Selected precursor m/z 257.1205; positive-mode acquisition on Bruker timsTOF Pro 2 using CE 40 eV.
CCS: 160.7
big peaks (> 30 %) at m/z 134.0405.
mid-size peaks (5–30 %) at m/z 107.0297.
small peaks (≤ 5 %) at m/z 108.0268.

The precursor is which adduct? [M+H]+
What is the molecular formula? C14H13FN4
Inferred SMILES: c1ccn(C2CN(Cc3ccc(C#N)cc3F)C2)n1
